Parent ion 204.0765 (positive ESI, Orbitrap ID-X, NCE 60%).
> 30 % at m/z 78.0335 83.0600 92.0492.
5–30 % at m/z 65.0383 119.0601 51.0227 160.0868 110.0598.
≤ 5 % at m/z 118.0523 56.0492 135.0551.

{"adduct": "[M+H]+", "neutral_losses": "CO2 (carbon dioxide) to 160.0868", "formula": "C10H9N3O2", "name": "4-(2-methyl-1H-imidazol-1-yl)pyridine-2-carboxylic acid", "smiles": "Cc1nccn1-c1ccnc(C(=O)O)c1"}
